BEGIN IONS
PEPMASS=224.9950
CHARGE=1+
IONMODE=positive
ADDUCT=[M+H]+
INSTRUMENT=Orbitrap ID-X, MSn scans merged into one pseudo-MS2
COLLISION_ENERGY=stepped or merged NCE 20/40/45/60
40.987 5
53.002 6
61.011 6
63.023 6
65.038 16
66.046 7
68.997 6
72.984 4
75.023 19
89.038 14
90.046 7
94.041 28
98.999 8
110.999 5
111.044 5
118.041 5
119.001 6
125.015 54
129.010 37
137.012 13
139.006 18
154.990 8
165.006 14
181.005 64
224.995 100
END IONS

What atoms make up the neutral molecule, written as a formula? C10H5ClO4
Substructure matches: carboxylic acid; benzene ring; aryl chloride
Assigned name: 7-chloro-4-oxo-4H-chromene-2-carboxylic acid
Connectivity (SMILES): O=C(O)c1cc(=O)c2ccc(Cl)cc2o1
